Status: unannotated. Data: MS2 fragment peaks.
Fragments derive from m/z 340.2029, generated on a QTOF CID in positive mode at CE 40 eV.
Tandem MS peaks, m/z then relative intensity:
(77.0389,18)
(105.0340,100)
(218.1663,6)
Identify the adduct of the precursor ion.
[M+H]+
Formula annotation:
C20H25N3O2
Top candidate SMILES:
N1(C(=O)c2ccccc2)CCC(C(=O)NCC2(C#N)CCCCC2)C1
